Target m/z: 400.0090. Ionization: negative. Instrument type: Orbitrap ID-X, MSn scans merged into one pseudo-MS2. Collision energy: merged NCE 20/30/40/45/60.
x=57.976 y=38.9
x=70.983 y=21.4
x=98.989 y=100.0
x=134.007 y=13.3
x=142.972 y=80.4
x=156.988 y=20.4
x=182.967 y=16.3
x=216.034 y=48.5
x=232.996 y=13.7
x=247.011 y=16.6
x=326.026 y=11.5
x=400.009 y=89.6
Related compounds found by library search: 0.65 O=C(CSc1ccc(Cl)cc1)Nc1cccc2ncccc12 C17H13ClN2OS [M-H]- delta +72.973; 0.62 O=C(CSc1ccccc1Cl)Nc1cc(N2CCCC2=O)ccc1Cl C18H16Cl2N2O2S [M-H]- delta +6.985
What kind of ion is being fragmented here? [M-H]-
Possible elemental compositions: C11H13F2N3O7S2 (-0.1 ppm), C15H14ClFN3O3PS (-0.8 ppm), C13H17ClFNO6S2 (-1.8 ppm), C17H12ClN5OS2 (-2.3 ppm), C9H5ClF5N9O2 (-3.0 ppm); 108 CHNOPSFCl formulas within 5 ppm
MolecularFormula: C17H12ClN5OS2
Annotate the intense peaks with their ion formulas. 216.034 C9H6N5S-, 182.967 C8H4ClOS-, 156.988 C7H6ClS-, 142.972 C6H4ClS-, 134.007 C7H4NS-, 70.983 C2HNS-, 57.976 CNS-
What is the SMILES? O=C(CSc1ccc(Cl)cc1)Nc1ccc(-c2nn3cnnc3s2)cc1
